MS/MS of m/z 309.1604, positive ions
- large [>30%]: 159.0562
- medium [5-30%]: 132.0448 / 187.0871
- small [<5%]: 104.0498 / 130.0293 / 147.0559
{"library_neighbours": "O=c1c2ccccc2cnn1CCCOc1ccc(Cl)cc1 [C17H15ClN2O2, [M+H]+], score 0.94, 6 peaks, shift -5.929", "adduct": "[M+H]+", "formula": "C19H20N2O2", "precursor_ion": "C19H21N2O2+", "smiles": "c12ccccc1c(=O)n(CCCOc1ccc(C)c(C)c1)nc2", "instrument": "Bruker timsTOF Pro 2", "collision_energy": "40 eV", "ccs": "173.2"}
